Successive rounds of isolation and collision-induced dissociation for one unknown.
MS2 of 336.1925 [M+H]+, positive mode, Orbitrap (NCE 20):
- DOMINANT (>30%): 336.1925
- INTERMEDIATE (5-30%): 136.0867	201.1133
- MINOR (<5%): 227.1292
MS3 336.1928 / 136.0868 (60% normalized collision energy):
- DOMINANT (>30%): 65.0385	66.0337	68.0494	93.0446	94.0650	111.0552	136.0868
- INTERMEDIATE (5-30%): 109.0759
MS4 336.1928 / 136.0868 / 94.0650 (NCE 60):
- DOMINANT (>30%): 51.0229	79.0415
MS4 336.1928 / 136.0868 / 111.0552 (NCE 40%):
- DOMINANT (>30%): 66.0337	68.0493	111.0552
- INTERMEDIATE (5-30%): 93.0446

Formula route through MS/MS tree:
C18H22N7+, minus C11H12N4 gives C7H10N3+, minus CH2N2 gives C6H8N+
{"formula": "C18H21N7", "smiles": "Cc1ccnc(N2CCN(c3nccn4nc(C5CC5)cc34)CC2)n1"}
